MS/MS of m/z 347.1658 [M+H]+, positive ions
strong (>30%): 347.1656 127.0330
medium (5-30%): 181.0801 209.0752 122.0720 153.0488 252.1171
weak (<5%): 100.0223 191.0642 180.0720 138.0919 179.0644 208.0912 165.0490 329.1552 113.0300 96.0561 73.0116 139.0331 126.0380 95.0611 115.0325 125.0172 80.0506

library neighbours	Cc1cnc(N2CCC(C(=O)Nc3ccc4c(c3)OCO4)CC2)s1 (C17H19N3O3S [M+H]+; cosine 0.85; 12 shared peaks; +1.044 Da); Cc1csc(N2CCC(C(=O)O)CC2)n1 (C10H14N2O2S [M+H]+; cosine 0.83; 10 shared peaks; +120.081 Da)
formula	C16H22N6OS
smiles	Cc1csc(N2CCC(C(=O)NCCNc3ncccn3)CC2)n1
instrument	Bruker timsTOF Pro 2
collision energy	20/40/60 eV combined
ccs	171.4
